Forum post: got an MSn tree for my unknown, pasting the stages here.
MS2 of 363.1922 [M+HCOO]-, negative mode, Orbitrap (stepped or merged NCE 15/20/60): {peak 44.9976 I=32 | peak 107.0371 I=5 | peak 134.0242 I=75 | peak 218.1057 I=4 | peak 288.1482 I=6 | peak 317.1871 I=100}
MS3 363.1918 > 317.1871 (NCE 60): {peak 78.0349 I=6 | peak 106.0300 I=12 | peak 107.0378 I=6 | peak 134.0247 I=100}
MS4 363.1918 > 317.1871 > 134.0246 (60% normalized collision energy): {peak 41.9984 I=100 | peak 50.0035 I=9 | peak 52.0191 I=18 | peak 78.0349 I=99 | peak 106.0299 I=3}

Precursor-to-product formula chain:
C19H27N2O5- -(CH2O2)-> C18H25N2O3- -(C11H21NO)-> C7H4NO2-
What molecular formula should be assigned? C18H26N2O3. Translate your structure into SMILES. CCCC(=O)N1CCC(C(=O)Nc2ccc(OCC)cc2)CC1.
